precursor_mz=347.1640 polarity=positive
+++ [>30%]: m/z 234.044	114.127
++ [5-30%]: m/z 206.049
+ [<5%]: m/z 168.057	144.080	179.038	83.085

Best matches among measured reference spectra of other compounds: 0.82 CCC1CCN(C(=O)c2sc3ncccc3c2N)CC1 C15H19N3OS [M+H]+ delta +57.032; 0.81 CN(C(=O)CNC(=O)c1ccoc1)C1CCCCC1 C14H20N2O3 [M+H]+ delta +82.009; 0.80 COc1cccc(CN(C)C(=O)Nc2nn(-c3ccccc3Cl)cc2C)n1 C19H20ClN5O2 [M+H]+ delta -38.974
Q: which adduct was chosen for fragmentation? [M+H]+
Formula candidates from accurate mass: C14H24FN4O3P (-0.8 ppm), C15H24ClFN4O2 (-1.3 ppm), C13H28F2N2O2S2 (+2.0 ppm), C16H22N6OS (-2.5 ppm), C13H28FO7P (+3.0 ppm); 31 CHNOPSFCl formulas within 5 ppm
Top-ranked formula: C16H22N6OS
State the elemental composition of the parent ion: C16H23N6OS+
2D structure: CN(C1CCCCC1)C(c1cnn(C)c1)c1sc2ncnn2c1O
Which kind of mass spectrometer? Orbitrap ID-X
Which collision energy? NCE 30%
